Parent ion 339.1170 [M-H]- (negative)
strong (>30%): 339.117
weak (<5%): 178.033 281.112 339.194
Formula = C19H20N2O2S
Smiles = Cc1cc(C)cc(OCC(=O)Nc2sc3c(c2C#N)CCCC3)c1
Instrument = Orbitrap ID-X
Collision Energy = NCE 20%
